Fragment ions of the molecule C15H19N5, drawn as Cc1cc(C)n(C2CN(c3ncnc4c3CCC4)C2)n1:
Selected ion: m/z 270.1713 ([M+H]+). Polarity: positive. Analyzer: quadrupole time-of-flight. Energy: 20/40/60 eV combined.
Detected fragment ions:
tall: 174.1034 [C10H12N3+],270.1720 [C15H20N5+]
medium: 147.0923 [C9H11N2+],135.0923 [C8H11N2+],146.0724 [C8H8N3+],107.0624 [C6H7N2+],106.0656 [C7H8N+],80.0505 [C5H6N+],121.0770 [C7H9N2+],94.0657 [C6H8N+],119.0620 [C7H7N2+],148.0894 [C8H10N3+]
short: 132.0681 [C8H8N2+],130.0659,77.0396
